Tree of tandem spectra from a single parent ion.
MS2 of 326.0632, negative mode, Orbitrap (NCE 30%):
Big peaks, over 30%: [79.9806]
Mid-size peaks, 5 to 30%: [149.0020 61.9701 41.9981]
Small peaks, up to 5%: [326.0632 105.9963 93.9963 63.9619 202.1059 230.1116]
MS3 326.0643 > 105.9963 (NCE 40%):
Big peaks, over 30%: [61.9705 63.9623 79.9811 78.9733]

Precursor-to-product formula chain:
C13H16N3O3S2- -(C11H12N2OS)-> C2H4NO2S-
Q: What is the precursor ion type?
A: [M-H]-
Q: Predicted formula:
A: C13H17N3O3S2
Q: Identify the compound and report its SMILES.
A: c1cc(C(=O)NCCS(N)(=O)=O)c(-n2c(C)ccc2C)s1
